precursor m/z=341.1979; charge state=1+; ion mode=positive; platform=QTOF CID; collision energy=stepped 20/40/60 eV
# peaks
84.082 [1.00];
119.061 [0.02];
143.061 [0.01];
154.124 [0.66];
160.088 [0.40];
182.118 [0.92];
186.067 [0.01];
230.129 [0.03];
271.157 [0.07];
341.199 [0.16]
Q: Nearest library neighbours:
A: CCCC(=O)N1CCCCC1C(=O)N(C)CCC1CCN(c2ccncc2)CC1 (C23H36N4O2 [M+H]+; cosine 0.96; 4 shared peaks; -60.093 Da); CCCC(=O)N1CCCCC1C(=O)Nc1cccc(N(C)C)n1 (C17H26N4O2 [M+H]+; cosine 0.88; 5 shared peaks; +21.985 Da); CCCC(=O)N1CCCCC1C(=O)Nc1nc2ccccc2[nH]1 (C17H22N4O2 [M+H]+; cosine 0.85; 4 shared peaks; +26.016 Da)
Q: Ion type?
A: [M+H]+
Q: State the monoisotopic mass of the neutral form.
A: 340.1899
Q: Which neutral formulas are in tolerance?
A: C19H24N4O2 (+2.1 ppm), C16H28ClF3N2 (+3.9 ppm), C15H30ClFN2O3 (-6.7 ppm), C13H29ClN4O4 (+8.5 ppm), C12H29N4O5P (+9.0 ppm); 39 CHNOPSFCl formulas within 10 ppm
Q: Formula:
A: C19H24N4O2
Q: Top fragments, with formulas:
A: 271.157 C15H19N4O+, 182.118 C10H16NO2+, 160.088 C9H10N3+, 154.124 C9H16NO+, 84.082 C5H10N+
Q: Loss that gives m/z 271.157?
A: C4H6O
Q: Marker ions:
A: 84.082 = tetrahydropyridinium (piperidine type)
Q: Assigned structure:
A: CCCC(=O)N1CCCCC1C(=O)Nc1ccc(-c2ncc[nH]2)cc1
Q: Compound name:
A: 1-butanoyl-N-[4-(1H-imidazol-2-yl)phenyl]piperidine-2-carboxamide
